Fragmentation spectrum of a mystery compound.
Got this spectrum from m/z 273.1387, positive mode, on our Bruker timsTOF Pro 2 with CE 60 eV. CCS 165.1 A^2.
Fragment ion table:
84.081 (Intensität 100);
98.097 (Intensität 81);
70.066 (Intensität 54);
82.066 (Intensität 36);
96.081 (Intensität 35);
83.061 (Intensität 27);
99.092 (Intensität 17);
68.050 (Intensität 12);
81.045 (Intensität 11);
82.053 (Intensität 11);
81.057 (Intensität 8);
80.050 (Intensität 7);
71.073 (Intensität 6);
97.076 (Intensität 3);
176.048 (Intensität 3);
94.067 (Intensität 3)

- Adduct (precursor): [M+H]+
- From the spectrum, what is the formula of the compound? C11H20N4O2S
- Can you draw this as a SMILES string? CN1CCCC(N(C)S(=O)(=O)c2cn(C)cn2)C1
- What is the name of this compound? N,1-dimethyl-N-(1-methylpiperidin-3-yl)-1H-imidazole-4-sulfonamide
